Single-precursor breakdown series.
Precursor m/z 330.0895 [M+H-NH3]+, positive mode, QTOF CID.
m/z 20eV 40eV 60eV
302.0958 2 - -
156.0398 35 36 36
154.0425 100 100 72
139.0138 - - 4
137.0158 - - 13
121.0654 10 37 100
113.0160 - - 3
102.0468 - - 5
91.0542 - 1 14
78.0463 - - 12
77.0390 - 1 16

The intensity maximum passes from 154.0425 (C8H9ClN+) at low energy to 121.0654 (C8H9O+) at high energy.
1. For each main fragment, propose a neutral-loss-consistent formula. 154.0425 C8H9ClN+; 137.0158 C8H6Cl+; 121.0654 C8H9O+; 91.0542 C7H7+; 78.0463 C6H6+; 77.0390 C6H5+
2. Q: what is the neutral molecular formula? C18H19ClN2O3
3. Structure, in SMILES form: COc1ccc(CC(=O)NC(C)(C(N)=O)c2cccc(Cl)c2)cc1
